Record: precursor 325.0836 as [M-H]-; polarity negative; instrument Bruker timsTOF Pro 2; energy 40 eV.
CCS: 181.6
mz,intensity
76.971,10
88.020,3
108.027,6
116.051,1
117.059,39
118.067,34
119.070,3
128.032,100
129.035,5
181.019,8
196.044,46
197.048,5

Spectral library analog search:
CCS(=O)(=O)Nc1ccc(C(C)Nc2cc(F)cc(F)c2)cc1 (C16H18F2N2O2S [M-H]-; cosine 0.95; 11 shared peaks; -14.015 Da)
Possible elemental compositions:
C10H20ClN4O4P (-0.6 ppm), C15H16F2N2O2S (+2.5 ppm), C20H13F3O (-3.0 ppm), C10H17ClF2N6S (+5.1 ppm), C11H23N2O3PS2 (+6.5 ppm); 78 CHNOPSFCl formulas within 10 ppm
Determine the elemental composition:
C15H16F2N2O2S
What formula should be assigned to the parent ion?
C15H15F2N2O2S-
For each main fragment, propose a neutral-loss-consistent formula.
196.044 C9H10NO2S-, 128.032 C6H4F2N-, 118.067 C8H8N-, 117.059 C8H7N-, 88.020 C6H2N-, 76.971 CHO2S-
What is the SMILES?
CC(Nc1ccc(F)c(F)c1)c1ccc(NS(C)(=O)=O)cc1
State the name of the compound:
N-(4-{1-[(3,4-difluorophenyl)amino]ethyl}phenyl)methanesulfonamide
